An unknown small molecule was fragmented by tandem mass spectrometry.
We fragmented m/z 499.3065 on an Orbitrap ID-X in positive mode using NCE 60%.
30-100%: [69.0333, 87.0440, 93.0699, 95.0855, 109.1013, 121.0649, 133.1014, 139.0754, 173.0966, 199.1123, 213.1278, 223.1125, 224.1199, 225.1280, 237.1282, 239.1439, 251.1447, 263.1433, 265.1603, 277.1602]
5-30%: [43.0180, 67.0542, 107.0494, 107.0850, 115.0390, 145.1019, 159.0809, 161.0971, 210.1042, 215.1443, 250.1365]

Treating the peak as [M+H-H2O]+ leaves a neutral of 499.3065 + 17.0033 = 516.3098 Da.
Searched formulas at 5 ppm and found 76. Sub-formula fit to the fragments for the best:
C31H40N4O3 -0.5 ppm, 96%
C22H42FN8O3P -0.7 ppm, 96%
C25H41N8O2P +1.5 ppm, 92%
C30H44O7 +2.1 ppm, 98%
Annotation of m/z 115.0390 as C5H7O3+ requires C30H44O7; C31H40N4O3 cannot supply it.
C30H44O7 (+2.1 ppm, RDBE 9) gives the best fit to the product ions.
What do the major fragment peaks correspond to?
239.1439 C17H19O+, loss of C13H24O5
225.1280 C16H17O+, loss of C14H26O5
139.0754 C8H11O2+, loss of C22H32O4
121.0649 C8H9O+, loss of C22H34O5
69.0333 C4H5O+, loss of C26H38O5
Fragment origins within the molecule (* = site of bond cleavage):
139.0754 *C(=O)C(C)CC(=O)CC(*)C
Structural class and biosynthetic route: Terpenoids / Triterpenoids / Lanostane, Tirucallane and Euphane triterpenoids
Common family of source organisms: Ganodermataceae
Solution: Ganoderic acid B (C30H44O7), SMILES CC(CC(=O)CC(C)C1CC(=O)C2(C)C3=C(C(=O)CC12C)C1(C)CCC(O)C(C)(C)C1CC3O)C(=O)O.
